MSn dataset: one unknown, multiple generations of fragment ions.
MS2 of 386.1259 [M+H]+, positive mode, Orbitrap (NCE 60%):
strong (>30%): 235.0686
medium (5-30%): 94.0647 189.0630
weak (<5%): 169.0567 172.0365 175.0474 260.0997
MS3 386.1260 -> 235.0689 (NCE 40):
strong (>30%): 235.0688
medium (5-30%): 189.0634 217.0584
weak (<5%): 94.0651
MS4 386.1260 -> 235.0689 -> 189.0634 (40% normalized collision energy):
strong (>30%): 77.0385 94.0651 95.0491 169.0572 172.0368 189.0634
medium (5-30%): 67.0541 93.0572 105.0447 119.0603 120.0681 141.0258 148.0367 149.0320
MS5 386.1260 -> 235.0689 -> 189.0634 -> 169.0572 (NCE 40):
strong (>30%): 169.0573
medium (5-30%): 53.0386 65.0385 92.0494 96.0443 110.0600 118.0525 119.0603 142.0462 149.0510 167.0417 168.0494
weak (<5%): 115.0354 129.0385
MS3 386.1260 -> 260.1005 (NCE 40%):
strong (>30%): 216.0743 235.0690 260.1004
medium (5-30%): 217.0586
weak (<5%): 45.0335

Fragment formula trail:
C16H19F3N5OS+ -(C5H6N2S)-> C11H13F3N3O+
{"formula": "C16H18F3N5OS", "smiles": "C1CCc2c(C(=O)N3CCN(c4nccs4)CC3)nc(C(F)(F)F)n2C1"}
